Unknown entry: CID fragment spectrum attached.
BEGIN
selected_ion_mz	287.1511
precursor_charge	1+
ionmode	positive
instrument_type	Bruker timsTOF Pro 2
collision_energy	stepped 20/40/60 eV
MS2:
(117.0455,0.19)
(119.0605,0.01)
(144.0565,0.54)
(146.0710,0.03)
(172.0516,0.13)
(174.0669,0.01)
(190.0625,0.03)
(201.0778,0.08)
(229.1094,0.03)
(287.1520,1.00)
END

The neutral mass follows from [M+H]+ as 287.1511 - 1.0073 = 286.1438 Da.
Mass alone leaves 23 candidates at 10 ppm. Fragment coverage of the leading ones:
C12H19FN4O3 -1.0 ppm, 97%
C13H23N2O3P -2.8 ppm, 82%
C15H18N4O2 +3.0 ppm, 100%
C8H15FN10O +8.4 ppm, 97%
Most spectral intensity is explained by C15H18N4O2; it sits at +3.0 ppm with RDBE 9.
Fragment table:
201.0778 C10H9N4O+, loss of C5H10O
172.0516 C9H6N3O+, loss of C6H13NO
144.0565 C8H6N3+, loss of C7H13NO2
117.0455 C7H5N2+, loss of C8H14N2O2
Formula C15H18N4O2 - structure CC1COCCCN1C(=O)c1ccnc(-c2ncc[nH]2)c1.
